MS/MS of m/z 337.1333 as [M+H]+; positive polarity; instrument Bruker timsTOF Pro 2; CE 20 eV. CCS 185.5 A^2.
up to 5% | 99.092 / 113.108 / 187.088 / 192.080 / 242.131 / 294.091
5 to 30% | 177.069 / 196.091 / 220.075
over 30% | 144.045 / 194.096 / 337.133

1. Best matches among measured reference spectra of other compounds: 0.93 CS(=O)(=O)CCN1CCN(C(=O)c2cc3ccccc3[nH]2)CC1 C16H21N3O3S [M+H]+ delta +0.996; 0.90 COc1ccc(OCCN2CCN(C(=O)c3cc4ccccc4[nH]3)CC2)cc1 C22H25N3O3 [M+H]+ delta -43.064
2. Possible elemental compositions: C15H20N4O3S (+1.2 ppm), C10H15F3N8O2 (-2.9 ppm), C12H18F6N2O2 (-3.6 ppm); 64 CHNOPSFCl formulas within 10 ppm
3. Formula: C15H20N4O3S
4. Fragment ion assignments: 294.091 C13H16N3O3S+, 220.075 C7H14N3O3S+, 192.080 C6H14N3O2S+, 177.069 C6H13N2O2S+, 144.045 C9H6NO+
5. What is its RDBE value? 8
6. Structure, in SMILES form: NS(=O)(=O)CCN1CCN(C(=O)c2cc3ccccc3[nH]2)CC1
